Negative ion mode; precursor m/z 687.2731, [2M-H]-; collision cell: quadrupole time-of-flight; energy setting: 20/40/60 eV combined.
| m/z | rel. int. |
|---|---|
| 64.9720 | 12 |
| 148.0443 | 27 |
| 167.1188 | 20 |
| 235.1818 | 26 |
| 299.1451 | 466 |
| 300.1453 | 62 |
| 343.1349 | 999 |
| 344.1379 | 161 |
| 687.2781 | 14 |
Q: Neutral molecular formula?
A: C15H24N2O5S
Q: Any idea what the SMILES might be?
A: O=C(O)C1CCCN(S(=O)(=O)C2CN(C(=O)C3CCCC3)C2)C1
